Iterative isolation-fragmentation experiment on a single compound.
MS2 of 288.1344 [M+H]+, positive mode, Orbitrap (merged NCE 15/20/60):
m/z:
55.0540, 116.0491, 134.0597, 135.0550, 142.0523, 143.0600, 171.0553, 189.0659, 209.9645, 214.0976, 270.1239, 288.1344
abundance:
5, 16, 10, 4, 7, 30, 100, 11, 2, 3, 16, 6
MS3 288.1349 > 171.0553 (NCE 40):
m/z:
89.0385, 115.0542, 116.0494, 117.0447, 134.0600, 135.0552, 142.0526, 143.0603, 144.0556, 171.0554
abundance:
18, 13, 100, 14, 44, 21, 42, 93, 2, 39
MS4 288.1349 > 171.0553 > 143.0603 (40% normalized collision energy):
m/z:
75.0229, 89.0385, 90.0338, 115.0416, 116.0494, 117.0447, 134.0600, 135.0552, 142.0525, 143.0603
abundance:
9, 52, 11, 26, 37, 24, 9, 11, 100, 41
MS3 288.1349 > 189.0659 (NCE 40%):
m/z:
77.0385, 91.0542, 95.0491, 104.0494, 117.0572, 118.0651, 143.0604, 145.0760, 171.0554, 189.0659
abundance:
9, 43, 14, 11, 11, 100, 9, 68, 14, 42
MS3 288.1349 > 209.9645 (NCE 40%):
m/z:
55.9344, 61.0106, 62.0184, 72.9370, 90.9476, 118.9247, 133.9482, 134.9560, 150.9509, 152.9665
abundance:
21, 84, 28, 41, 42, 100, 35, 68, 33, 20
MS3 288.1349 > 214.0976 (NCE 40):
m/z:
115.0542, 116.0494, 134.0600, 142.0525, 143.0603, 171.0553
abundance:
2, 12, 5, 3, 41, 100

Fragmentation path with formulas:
C15H18N3O3+ -(C5H11NO2)-> C10H7N2O+ -(CO)-> C9H7N2+
C15H18N3O3+ -(C3H6O2)-> C12H12N3O+
Best-fit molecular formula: C15H17N3O3. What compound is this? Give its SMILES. c1cnn(-c2ccc(C(=O)NC(C)C(C)C(=O)O)cc2)c1.
